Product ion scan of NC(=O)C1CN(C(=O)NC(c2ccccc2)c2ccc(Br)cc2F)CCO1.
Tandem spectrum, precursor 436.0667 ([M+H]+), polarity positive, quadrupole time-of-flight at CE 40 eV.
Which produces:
86.060:4 131.082:3 183.062:10 184.069:81 262.987:100
